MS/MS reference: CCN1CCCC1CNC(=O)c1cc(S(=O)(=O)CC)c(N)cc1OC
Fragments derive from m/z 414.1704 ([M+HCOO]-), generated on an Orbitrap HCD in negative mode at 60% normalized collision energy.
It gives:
strong (>30%): 44.9977
medium (5-30%): 122.0605 156.0117 163.0504 184.0427 261.1472 276.1706
weak (<5%): 63.9619 93.0010 107.0371 152.0345 155.0037 186.0225
